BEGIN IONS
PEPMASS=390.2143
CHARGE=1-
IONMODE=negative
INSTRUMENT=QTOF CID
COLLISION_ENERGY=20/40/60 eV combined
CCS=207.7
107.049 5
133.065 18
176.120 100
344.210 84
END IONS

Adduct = [M+HCOO]-
Formula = C18H27N5O2
Precursor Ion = C19H28N5O4-
Fragments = 344.210 C18H26N5O2-, 176.120 C10H14N3-, 107.049 C7H7O-
Smiles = O=C(NCCCN1CCCC1=O)Nc1ccc(N2CCCCC2)nc1
